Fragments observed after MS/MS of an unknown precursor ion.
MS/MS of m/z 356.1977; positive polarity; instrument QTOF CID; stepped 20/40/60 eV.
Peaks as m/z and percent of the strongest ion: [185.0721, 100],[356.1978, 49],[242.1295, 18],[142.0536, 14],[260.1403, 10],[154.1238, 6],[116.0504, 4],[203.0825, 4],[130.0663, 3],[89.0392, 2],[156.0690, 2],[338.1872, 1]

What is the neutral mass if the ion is [M+H]+? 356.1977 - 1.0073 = 355.1904 Da.
Filtering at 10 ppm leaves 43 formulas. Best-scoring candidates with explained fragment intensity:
C20H25N3O3 +2.3 ppm, 88%
C10H23F2N9O3 +3.5 ppm, 68%
C16H29F3NO2P +4.6 ppm, 85%
C15H31F2N3S2 -6.5 ppm, 78%
Most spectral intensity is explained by C20H25N3O3; it sits at +2.3 ppm with RDBE 10.
With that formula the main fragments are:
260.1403 C14H18N3O2+, loss of C6H8O
242.1295 C14H16N3O+, loss of C6H10O2
203.0825 C11H11N2O2+, loss of C9H15NO
185.0721 C11H9N2O+, loss of C9H17NO2
154.1238 C9H16NO+, loss of C11H10N2O2
142.0536 C9H6N2+, loss of C11H20NO3
130.0663 C9H8N+, loss of C11H18N2O3
116.0504 C8H6N+, loss of C12H20N2O3
Our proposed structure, Cc1cc(C(=O)N2CC(C)OC3(CCOCC3)C2)nn1-c1ccccc1, matches the formula C20H25N3O3.
